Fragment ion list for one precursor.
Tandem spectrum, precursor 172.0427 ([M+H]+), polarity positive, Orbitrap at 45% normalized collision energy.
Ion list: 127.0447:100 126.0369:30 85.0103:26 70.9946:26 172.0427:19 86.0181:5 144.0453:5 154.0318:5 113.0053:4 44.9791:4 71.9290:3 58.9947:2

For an [M+H]+ ion, the uncharged species has mass 172.0427 - 1.0073 = 171.0354 Da.
Note: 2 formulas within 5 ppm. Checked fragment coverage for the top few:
C7H9NO2S +0.1 ppm, 96%
C5H3F2N5 -1.3 ppm, 0%
m/z 127.0447 fits C7H9NO2S (as C6H9NS+) and rules out C5H3F2N5.
C7H9NO2S (+0.1 ppm, RDBE 4) gives the best fit to the product ions.
Fragments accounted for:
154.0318 C7H8NOS+, loss of water (H2O)
127.0447 C6H9NS+, loss of CHO2
126.0369 C6H8NS+, loss of formic acid (or H2O + CO) (CH2O2)
Answer: C7H9NO2S, Cc1nc(C)c(CC(=O)O)s1
